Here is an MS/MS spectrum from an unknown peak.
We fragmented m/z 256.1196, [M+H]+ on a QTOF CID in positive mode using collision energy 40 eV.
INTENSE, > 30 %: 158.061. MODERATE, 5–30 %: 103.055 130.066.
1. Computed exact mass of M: 255.1120
2. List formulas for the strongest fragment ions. 158.061 C10H8NO+, 130.066 C9H8N+
3. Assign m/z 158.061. C10H8NO+
4. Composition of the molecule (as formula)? C13H13N5O
5. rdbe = 10
6. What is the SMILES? Cn1cnnc1NC(=O)c1cn(C)c2ccccc12
